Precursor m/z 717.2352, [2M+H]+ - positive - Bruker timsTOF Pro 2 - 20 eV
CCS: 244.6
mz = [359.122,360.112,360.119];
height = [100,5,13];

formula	C19H16F2N2O3
